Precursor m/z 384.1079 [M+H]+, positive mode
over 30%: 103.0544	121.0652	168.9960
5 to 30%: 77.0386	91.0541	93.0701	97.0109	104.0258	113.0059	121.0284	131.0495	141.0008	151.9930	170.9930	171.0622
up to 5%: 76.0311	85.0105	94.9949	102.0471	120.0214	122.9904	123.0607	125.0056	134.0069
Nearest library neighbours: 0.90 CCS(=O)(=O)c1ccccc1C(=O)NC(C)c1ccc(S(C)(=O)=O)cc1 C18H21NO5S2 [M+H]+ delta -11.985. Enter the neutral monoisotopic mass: 383.1003. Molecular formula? C18H19F2NO4S. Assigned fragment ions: 121.0652 C8H9O+; 113.0059 C5H5OS+; 104.0258 C7H4O+; 103.0544 C8H7+; 97.0109 C5H5S+; 93.0701 C7H9+; 91.0541 C7H7+; 77.0386 C6H5+. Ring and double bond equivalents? 9. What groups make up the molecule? amide; sulfone; benzene ring. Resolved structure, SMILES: CCS(=O)(=O)c1ccccc1C(=O)NC(C)c1cccc(OC(F)F)c1. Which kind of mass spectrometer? Bruker timsTOF Pro 2. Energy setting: 60 eV. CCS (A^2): 182.4.
